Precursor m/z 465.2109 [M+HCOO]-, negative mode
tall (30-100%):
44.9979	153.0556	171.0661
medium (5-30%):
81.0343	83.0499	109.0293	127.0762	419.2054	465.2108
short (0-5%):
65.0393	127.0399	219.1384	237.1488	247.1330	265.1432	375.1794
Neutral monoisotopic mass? 420.2148. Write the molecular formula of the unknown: C23H32O7. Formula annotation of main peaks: 419.2054 C23H31O7-, 171.0661 C8H11O4-, 153.0556 C8H9O3-, 81.0343 C5H5O-, 44.9979 CHO2-. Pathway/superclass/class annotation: Terpenoids / Sesquiterpenoids. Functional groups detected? ester; lactone; alcohol. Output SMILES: CC(O)C(O)C=CC=CC(=O)OC1C=C2COC(=O)C2(O)C2(C)CCCC(C)(C)C12. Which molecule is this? threo-6'-Hydroxyustusolate C. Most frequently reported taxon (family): Trichocomaceae. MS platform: Orbitrap ID-X. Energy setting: stepped or merged NCE 15/20/30/60.
